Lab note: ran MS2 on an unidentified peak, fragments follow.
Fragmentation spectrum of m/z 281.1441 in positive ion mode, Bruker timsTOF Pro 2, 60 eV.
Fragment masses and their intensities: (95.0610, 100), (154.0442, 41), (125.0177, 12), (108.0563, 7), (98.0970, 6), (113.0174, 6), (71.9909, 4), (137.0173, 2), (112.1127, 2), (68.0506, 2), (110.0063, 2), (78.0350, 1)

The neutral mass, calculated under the [M+H]+ assumption, is 281.1441 - 1.0073 = 280.1368 Da.
The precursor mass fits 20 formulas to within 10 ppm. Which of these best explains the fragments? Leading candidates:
C13H20N4OS +3.7 ppm, 100%
C11H22FN2O3P +5.8 ppm, 93%
C10H18F2N4O3 +7.6 ppm, 84%
Unlike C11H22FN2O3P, C13H20N4OS can explain m/z 71.9909, namely as C2H2NS+.
Best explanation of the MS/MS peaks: C13H20N4OS (+3.7 ppm, RDBE 6).
Fragment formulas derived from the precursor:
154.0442 C6H8N3S+, loss of C7H13NO
125.0177 C5H5N2S+, loss of C8H16N2O
108.0563 C5H6N3+, loss of C8H15NOS
98.0970 C6H12N+, loss of C7H9N3OS
95.0610 C5H7N2+, loss of C8H14N2OS
Interpreted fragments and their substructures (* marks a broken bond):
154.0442 *CSc1nc(C)cc(N)n1
125.0177 *Sc1nc(*)cc(C)n1
108.0563 *c1nc(C)cc(N)n1
98.0970 *N1CCCCCC1
These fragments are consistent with 2-[(4-amino-6-methylpyrimidin-2-yl)sulfanyl]-1-(azepan-1-yl)ethan-1-one, C13H20N4OS (Cc1cc(N)nc(SCC(=O)N2CCCCCC2)n1).
